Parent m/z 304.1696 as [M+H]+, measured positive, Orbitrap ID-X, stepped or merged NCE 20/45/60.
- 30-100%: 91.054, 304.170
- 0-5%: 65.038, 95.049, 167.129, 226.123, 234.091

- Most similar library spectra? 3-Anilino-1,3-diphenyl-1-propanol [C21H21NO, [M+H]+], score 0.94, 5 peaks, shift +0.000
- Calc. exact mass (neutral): 303.1623
- Provide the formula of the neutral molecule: C21H21NO
- Give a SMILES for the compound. c1ccc2c(c1)c1c(n2Cc2ccccc2)C(C)(C)CCC1=O
